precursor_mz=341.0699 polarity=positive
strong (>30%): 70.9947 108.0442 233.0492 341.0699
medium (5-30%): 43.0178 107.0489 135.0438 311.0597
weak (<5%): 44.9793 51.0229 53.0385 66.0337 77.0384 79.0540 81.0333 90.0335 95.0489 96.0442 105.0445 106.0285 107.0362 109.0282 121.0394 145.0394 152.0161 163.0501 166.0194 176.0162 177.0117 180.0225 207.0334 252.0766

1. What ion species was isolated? [M+H]+
2. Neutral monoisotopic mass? 340.0630
3. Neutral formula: C16H12N4O3S
4. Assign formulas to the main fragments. 311.0597 C15H11N4O2S+; 233.0492 C10H9N4OS+; 135.0438 C8H7O2+
5. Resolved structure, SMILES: Cc1occc1-c1nnc2sc(C3COc4ccccc4O3)nn12
6. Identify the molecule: 6-(2,3-dihydro-1,4-benzodioxin-2-yl)-3-(2-methyl-3-furyl)[1,2,4]triazolo[3,4-b][1,3,4]thiadiazole
7. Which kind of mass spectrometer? Orbitrap ID-X, MSn scans merged into one pseudo-MS2
8. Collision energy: NCE 20/40/45/60 merged
